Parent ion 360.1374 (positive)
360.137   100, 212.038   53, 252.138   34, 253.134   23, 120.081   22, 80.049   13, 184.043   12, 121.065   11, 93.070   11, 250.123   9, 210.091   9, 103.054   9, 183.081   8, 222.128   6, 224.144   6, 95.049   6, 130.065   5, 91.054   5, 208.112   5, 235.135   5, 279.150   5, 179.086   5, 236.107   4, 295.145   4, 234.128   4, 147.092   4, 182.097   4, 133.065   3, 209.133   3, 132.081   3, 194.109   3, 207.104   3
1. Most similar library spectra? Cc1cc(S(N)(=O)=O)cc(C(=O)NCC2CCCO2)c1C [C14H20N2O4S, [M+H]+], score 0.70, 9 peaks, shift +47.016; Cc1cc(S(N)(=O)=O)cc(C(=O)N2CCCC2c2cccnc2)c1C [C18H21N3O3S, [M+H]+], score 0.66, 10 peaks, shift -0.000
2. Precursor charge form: [M+H]+
3. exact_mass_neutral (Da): 359.1304
4. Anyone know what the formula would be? C18H21N3O3S
5. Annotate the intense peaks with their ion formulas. 253.134 C16H17N2O+, 212.038 C9H10NO3S+, 120.081 C8H10N+
6. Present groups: amide, sulfonamide, benzene ring, pyridine, pyrrolidine
7. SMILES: Cc1c(C)cc(S(N)(=O)=O)cc1C(=O)N1CCCC1c1ccncc1
8. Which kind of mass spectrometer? Orbitrap ID-X, MSn scans merged into one pseudo-MS2
9. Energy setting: merged NCE 20/40/45/60
